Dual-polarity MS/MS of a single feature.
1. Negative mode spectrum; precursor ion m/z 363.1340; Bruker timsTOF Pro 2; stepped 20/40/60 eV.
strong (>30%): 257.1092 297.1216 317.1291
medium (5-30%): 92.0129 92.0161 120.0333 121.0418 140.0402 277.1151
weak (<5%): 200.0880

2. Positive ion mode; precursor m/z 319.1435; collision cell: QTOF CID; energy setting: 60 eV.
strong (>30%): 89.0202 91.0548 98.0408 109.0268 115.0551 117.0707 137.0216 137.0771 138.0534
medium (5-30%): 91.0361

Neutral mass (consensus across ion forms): 318.1358 from 363.1340 as [M+HCOO]-; 318.1362 from 319.1435 as [M+H]+
{"formula": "C15H18F4N2O", "fragments": "from the [M+H]+ precursor, 138.0534 C5H7F3N+, 137.0216 C5H4F3O+, 109.0268 C4H4F3+, 91.0361 C4H5F2+, 89.0202 C4H3F2+", "smiles": "FC(F)(F)C1CNCC1C(=O)NCCc1ccc(F)cc1C"}
